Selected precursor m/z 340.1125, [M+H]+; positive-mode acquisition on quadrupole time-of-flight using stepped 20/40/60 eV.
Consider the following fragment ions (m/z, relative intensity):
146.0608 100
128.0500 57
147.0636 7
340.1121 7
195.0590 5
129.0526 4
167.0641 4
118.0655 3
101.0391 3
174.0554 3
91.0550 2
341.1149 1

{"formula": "C18H17N3O2S", "smiles": "O=C1CC(C(=O)Nc2sc(C)c(CC)c2C#N)c2ccccc2N1"}
